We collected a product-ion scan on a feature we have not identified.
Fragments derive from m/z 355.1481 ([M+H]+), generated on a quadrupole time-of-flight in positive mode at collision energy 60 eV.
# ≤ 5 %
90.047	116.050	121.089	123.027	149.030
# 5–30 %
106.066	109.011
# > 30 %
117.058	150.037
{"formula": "C20H22N2O2S", "smiles": "CCN(C(=O)CN1C(=O)CSc2ccccc21)c1cc(C)ccc1C"}
